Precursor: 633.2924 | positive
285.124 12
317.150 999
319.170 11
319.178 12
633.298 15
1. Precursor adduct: [2M+H]+
2. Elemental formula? C17H20N2O4
3. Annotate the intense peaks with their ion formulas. 317.150 C17H21N2O4+
4. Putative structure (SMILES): COC(=O)c1ccc(C)c(NC(=O)C2CC(=O)N(C3CC3)C2)c1
5. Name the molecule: methyl 3-(1-cyclopropyl-5-oxopyrrolidine-3-amido)-4-methylbenzoate
6. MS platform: Bruker timsTOF Pro 2
7. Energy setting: 20 eV
8. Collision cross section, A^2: 245.3
